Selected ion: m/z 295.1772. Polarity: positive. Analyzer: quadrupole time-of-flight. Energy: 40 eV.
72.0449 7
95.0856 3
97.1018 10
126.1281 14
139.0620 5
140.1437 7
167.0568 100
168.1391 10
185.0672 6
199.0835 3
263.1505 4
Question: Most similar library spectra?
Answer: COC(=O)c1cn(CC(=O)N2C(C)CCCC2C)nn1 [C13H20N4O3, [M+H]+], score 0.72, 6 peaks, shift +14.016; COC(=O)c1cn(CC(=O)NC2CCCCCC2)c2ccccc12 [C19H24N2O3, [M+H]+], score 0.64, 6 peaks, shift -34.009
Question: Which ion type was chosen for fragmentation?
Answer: [M+H]+
Question: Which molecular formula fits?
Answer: C14H22N4O3
Question: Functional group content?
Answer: ester, amide, methoxy
Question: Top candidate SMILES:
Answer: COC(=O)c1ncn(CC(=O)N(C)C2CCCCC2C)n1
Question: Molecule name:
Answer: methyl 1-{[methyl(2-methylcyclohexyl)carbamoyl]methyl}-1H-1,2,4-triazole-3-carboxylate
